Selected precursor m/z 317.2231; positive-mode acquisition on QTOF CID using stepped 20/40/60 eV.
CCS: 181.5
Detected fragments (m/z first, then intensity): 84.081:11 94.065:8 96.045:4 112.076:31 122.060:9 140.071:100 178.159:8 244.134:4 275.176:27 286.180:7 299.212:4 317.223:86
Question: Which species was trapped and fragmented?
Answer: [M+H]+
Question: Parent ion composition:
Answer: C19H29N2O2+
Question: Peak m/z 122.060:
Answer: C7H8NO+
Question: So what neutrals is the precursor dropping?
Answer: C3H6 (propene) to 275.176
Question: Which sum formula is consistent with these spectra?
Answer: C19H28N2O2
Question: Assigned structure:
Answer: O=C(Nc1c(C(C)C)cccc1C(C)C)C1CCN(C)C(=O)C1
